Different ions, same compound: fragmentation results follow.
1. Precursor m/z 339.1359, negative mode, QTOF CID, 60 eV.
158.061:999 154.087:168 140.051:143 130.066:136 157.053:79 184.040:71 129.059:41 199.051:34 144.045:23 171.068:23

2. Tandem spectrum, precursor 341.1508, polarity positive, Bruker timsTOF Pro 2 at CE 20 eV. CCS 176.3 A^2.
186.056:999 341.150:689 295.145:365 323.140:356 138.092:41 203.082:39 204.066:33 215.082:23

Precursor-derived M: 340.1432 from 339.1359 as [M-H]-, 340.1435 from 341.1508 as [M+H]+.
{"formula": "C19H20N2O4", "fragments": "from the [M-H]- precursor, 158.061 C10H8NO-; 157.053 C10H7NO-; 154.087 C8H12NO2-; 140.051 C10H6N-; 130.066 C9H8N-", "smiles": "C1CCC2CN(C(=O)c3c(O)nc4ccccc4c3C)CC12C(=O)O"}
